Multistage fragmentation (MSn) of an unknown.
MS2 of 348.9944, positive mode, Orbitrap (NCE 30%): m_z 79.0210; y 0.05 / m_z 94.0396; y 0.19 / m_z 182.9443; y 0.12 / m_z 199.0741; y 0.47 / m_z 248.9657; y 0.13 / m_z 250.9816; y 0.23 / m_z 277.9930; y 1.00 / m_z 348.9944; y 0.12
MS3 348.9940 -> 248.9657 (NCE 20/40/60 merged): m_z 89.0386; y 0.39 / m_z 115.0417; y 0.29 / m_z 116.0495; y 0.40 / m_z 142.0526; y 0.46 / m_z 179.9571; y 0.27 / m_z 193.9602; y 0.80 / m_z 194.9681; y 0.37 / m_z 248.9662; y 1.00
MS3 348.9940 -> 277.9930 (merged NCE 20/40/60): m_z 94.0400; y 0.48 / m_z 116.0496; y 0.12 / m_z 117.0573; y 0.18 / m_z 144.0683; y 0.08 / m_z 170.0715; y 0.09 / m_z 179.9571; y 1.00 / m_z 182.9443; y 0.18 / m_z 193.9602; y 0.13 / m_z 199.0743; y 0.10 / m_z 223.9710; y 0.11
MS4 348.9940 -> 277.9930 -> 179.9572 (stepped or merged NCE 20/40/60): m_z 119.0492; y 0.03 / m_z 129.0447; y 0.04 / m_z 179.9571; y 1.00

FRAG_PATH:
C13H10BrN4O3+ -(C3H4N2O2)-> C10H6BrN2O+
C13H10BrN4O3+ -(C2HNO2)-> C11H9BrN3O+
How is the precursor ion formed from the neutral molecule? [M+H]+
What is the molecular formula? C13H9BrN4O3
Resolved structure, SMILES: O=C1CN(N=Cc2ncc(-c3ccc(Br)cc3)o2)C(=O)N1
Chemical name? Azumolene
